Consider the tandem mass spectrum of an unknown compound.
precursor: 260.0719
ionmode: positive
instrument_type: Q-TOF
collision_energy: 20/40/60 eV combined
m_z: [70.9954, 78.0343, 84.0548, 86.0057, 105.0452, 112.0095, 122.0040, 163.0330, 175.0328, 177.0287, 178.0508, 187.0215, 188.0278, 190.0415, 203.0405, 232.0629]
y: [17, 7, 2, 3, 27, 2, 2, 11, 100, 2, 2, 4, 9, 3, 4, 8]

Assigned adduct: [M+H]+. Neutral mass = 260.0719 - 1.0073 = 259.0646 Da.
10 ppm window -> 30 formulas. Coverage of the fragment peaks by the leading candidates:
C7H10FN7OS -2.1 ppm, 93%
C10H9N7S +2.4 ppm, 97%
C9H11ClFN5O +3.9 ppm, 87%
C8H11FN5O2P +4.6 ppm, 90%
C7H7F2N7O2 +6.5 ppm, 96%
Selected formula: C10H9N7S (error +2.4 ppm, RDBE 10).
The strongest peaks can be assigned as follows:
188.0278 C9H6N3S+, loss of CH4N4
175.0328 C9H7N2S+, loss of CH3N5
163.0330 C8H7N2S+, loss of C2H3N5
78.0343 C5H4N+, loss of C5H6N6S
The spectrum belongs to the C10H9N7S compound n1ccccc1-c1nc(CNc2nnn[nH]2)cs1.
